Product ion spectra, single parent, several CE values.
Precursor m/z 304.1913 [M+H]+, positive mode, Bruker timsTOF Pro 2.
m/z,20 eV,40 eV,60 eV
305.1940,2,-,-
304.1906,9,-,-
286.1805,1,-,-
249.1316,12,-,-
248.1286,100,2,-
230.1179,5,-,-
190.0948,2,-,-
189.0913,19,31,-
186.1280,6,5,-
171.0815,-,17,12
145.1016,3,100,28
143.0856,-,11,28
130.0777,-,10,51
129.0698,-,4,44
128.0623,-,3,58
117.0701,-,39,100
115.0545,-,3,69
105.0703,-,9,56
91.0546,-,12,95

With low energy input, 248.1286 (C14H18NO3+) is the prominent product ion; with high energy input, 117.0701 (C9H9+) is.
FORMULA	C18H25NO3
NAME	8-{[(5,5-dimethyloxolan-3-yl)amino]methyl}-5,6,7,8-tetrahydronaphthalene-2-carboxylic acid
SMILES	CC1(C)CC(NCC2CCCc3ccc(C(=O)O)cc32)CO1
